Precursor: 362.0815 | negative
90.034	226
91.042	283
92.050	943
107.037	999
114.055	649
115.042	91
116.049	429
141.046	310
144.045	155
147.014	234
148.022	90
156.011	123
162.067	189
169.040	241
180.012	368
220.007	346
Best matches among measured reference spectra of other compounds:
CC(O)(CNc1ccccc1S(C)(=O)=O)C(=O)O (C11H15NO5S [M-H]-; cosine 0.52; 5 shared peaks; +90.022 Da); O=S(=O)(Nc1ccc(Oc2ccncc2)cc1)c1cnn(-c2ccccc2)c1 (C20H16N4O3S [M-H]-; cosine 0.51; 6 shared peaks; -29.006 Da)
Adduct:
[M-H]-
What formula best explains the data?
C16H17N3O5S
Structural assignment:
c1ccc(S(C)(=O)=O)c(-n2cc(C(=O)N3CCCC3C(=O)O)cn2)c1
Which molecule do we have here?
1-[1-(2-methanesulfonylphenyl)-1H-pyrazole-4-carbonyl]pyrrolidine-2-carboxylic acid
Instrument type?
Bruker timsTOF Pro 2
CE:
60 eV
CCS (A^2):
247.7
